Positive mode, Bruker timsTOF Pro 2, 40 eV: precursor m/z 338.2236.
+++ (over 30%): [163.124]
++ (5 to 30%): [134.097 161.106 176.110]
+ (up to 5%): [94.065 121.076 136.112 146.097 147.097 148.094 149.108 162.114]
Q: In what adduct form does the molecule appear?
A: [M+H]+
Q: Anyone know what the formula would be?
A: C21H27N3O
Q: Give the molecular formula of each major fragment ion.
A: 176.110 C11H14NO+; 163.124 C10H15N2+; 161.106 C10H13N2+
Q: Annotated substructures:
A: secondary amine, benzene ring, pyridine, pyrrolidine
Q: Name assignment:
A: 6,8-dimethyl-N-{[6-(pyrrolidin-1-yl)pyridin-3-yl]methyl}-3,4-dihydro-2H-1-benzopyran-4-amine
Q: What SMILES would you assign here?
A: Cc1cc(C)c2c(c1)C(NCc1ccc(N3CCCC3)nc1)CCO2
